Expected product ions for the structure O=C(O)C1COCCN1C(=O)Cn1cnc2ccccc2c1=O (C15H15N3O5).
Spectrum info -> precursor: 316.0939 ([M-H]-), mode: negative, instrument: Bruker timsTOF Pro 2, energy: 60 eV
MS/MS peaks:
strong (>30%): 145.0407 159.0560 102.0344
medium (5-30%): 131.0602 77.0390 104.0497 132.0458
weak (<5%): 141.0444
CCS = 251.9
